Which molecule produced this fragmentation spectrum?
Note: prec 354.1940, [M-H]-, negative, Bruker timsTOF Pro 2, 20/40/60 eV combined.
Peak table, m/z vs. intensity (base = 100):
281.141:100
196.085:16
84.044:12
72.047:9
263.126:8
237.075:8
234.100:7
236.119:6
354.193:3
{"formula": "C19H25N5O2", "smiles": "CNC(=O)CC1(O)CCCN(c2nc(-c3ccncc3)nc(C)c2C)C1", "name": "2-{1-[5,6-dimethyl-2-(pyridin-4-yl)pyrimidin-4-yl]-3-hydroxypiperidin-3-yl}-N-methylacetamide"}
